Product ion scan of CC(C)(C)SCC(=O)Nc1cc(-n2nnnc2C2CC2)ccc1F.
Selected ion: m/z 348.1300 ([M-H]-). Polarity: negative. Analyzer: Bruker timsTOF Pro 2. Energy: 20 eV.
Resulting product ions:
m=172.065 h=3; m=198.067 h=3; m=211.076 h=3; m=228.024 h=3; m=242.040 h=4; m=243.047 h=7; m=271.054 h=100 C12H9N5OS-; m=328.124 h=18 C16H18N5OS-; m=348.131 h=42 C16H19FN5OS-
